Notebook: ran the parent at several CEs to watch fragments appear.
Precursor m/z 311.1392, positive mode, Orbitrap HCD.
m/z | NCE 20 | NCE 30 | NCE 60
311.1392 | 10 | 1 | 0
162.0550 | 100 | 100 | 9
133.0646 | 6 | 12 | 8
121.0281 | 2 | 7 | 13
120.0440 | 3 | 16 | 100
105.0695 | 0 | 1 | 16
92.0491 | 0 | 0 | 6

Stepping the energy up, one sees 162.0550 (C9H8NO2+) lose its lead to 120.0440 (C7H6NO+).
Adduct	[M+H]+
Fragments	162.0550 C9H8NO2+, 133.0646 C9H9O+, 120.0440 C7H6NO+, 105.0695 C8H9+
Formula	C18H18N2O3
Smiles	CC(=O)Nc1ccc(C(=O)NCC2COc3ccccc32)cc1
